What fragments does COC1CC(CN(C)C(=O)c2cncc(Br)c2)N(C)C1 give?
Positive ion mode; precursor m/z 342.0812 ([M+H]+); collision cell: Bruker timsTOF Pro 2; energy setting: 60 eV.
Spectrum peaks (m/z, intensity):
ProductMz	RA (%)	Annotation
76.019	5	C5H2N+
79.055	5	C6H7+
80.051	16	C5H6N+
81.058	13	C5H7N+
82.066	16	C5H8N+
94.066	22	C6H8N+
96.082	27	C6H10N+
128.108	13	C7H14NO+
128.934	3
155.945	100	C5H3BrN+
183.940	28	C6H3BrNO+
196.971	2	C7H6BrN2+
Collision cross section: 170.6
